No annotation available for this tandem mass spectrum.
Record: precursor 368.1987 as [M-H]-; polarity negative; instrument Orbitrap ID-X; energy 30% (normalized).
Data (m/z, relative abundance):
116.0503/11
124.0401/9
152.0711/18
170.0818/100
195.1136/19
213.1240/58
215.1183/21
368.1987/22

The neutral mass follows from [M-H]- as 368.1987 + 1.0073 = 369.2060 Da.
24 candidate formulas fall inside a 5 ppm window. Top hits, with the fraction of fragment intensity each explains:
C18H28FN3O4 -1.1 ppm, 100%
C12H29FN7O3P +1.7 ppm, 95%
C21H27N3O3 +2.0 ppm, 100%
C11H25F2N9O3 +3.1 ppm, 95%
Fragment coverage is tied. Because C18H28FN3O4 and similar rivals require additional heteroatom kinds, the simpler C21H27N3O3 is chosen (+2.0 ppm; RDBE 10).
Fragment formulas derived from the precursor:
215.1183 C13H15N2O-, loss of C8H11NO2
213.1240 C10H17N2O3-, loss of C11H9N
195.1136 C10H15N2O2-, loss of C11H11NO
170.0818 C8H12NO3-, loss of C13H14N2
152.0711 C8H10NO2-, loss of C13H16N2O
124.0401 C6H6NO2-, loss of C15H20N2O
116.0503 C8H6N-, loss of C13H20N2O3
Structural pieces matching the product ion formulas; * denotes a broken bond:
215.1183 *N1CCOCC1Cc1c[nH]c2ccccc12
213.1240 *OCCN(*)C(=O)C(C)NC(=O)C1CCC1
195.1136 *CCN(*)C(=O)C(C)NC(=O)C1CCC1
152.0711 *C(=O)C(C)NC(=O)C1CCC1
These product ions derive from CC(NC(=O)C1CCC1)C(=O)N1CCOCC1Cc1c[nH]c2ccccc12, molecular formula C21H27N3O3.
